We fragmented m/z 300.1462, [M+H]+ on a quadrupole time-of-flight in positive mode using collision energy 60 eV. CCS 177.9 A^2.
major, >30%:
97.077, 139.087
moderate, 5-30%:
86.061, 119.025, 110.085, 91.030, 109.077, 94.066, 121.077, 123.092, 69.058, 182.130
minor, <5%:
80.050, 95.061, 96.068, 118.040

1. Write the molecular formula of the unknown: C15H17N5O2
2. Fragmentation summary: 139.087 C7H11N2O+, 119.025 C6H3N2O+, 110.085 C6H10N2+, 109.077 C6H9N2+, 97.077 C5H9N2+, 94.066 C6H8N+, 91.030 C5H3N2+, 86.061 C4H8NO+
3. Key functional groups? amide, nitrile, morpholine, pyrazole
4. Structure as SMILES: N1(C(=O)c2ccc(C#N)[nH]2)CCOCC1c1c(C)n[nH]c1C
